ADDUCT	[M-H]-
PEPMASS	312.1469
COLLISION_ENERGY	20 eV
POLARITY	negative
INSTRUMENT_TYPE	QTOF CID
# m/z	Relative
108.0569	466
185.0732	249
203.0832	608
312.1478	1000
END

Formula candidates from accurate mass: C16H19N5O2 (+1.0 ppm), C13H28FNO2S2 (-1.2 ppm), C9H24N5O5P (+8.5 ppm), C13H23N5O2S (-9.8 ppm); 26 CHNOPSFCl formulas within 10 ppm. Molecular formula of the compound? C16H19N5O2. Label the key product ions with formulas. 203.0832 C11H11N2O2-, 185.0732 C11H9N2O-, 108.0569 C5H6N3-. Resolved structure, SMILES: Cc1nnc(C(C)NC(=O)c2ccccc2N2CCCC2=O)[nH]1.
